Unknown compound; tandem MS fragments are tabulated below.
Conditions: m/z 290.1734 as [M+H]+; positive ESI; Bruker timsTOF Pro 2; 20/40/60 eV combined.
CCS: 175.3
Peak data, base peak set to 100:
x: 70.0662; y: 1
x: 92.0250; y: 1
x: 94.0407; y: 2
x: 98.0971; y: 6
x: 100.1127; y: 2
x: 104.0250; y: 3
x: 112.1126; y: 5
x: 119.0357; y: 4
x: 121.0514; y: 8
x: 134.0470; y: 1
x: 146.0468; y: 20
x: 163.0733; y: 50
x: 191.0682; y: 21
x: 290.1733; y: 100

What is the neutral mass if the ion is [M+H]+? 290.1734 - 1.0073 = 289.1661 Da.
Neutral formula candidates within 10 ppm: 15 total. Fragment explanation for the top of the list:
C11H24N5O2P -2.2 ppm, 70%
C15H22F3NO +2.7 ppm, 77%
C13H19N7O +3.5 ppm, 100%
C12H23N3O5 +8.1 ppm, 95%
Looks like C13H19N7O is the answer: fragments fit, +3.5 ppm, RDBE 8.
Product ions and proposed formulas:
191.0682 C7H7N6O+, loss of C6H13N
163.0733 C6H7N6+, loss of C7H13NO
146.0468 C6H4N5+, loss of C7H16N2O
119.0357 C5H3N4+, loss of C8H17N3O
112.1126 C7H14N+, loss of C6H6N6O
98.0971 C6H12N+, loss of C7H8N6O
Which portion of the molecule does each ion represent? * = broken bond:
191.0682 *C(=O)Cn1cnc2c(N)nc(N)nc21
163.0733 *Cn1cnc2c(N)nc(N)nc21
98.0971 *N1CCC(C)CC1
Conclusion: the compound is CC1CCN(C(=O)Cn2cnc3c(N)nc(N)nc32)CC1, formula C13H19N7O.
